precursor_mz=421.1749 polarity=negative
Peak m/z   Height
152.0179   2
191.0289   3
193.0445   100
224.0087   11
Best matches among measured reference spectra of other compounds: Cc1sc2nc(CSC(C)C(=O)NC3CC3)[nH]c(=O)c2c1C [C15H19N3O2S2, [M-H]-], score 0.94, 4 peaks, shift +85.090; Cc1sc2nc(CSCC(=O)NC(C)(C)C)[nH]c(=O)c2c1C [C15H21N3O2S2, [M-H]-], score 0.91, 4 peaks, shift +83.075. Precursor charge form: [M-H]-. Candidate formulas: C20H30N4O2S2 (+2.7 ppm), C12H32ClN6O6P (+2.9 ppm), C16H27F5N2O5 (-4.4 ppm); 79 CHNOPSFCl formulas within 5 ppm. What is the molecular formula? C20H30N4O2S2. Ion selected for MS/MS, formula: C20H29N4O2S2-. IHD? 8. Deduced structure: Cc1sc2nc(CSC(C)C(=O)NCCN3CCCC(C)C3)[nH]c(=O)c2c1C. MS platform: Orbitrap ID-X. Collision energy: NCE 60.
